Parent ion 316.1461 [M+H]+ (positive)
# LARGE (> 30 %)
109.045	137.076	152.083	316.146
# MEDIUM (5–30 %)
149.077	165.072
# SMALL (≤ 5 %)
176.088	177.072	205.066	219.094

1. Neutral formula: C17H18FN3O2
2. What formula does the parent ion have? C17H19FN3O2+
3. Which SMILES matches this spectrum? c1(-c2coc(CCC)n2)noc(C(C)Cc2cccc(F)c2)n1
4. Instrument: Bruker timsTOF Pro 2
5. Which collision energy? 20 eV
6. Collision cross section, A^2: 174.3
